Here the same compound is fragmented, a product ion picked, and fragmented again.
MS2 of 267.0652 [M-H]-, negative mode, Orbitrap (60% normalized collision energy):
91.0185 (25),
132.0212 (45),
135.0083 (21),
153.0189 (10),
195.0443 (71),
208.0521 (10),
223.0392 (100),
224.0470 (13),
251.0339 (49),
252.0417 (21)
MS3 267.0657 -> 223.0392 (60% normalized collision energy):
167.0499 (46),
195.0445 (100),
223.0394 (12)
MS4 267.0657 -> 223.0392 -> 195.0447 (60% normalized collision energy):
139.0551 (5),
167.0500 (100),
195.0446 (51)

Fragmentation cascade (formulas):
C16H11O4- -(C2H4O)-> C14H7O3- -(CO)-> C13H7O2-
formula: C16H12O4
smiles: COc1ccc(-c2coc3cc(O)ccc3c2=O)cc1
name: formononetin
